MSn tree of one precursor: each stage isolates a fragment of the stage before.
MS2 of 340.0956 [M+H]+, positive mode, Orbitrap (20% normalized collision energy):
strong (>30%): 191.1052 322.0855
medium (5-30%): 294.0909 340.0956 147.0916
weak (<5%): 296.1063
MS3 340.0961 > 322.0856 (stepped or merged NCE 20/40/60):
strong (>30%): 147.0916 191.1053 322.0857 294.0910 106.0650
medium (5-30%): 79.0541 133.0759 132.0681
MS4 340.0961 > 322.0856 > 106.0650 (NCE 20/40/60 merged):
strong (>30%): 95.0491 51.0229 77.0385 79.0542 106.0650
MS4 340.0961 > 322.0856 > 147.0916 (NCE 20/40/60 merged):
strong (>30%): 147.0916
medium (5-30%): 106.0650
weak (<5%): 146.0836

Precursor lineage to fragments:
C14H18N3O5S+ -(H2O)-> C14H16N3O4S+ -(C7H8N2O4S)-> C7H8N+
C14H18N3O5S+ -(H2O)-> C14H16N3O4S+ -(C5H5NO4S)-> C9H11N2+
Which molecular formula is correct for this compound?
C14H17N3O5S
Top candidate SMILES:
Cn1cc(C(=O)O)c(C2CCCN(S(=O)(=O)c3ccoc3)C2)n1
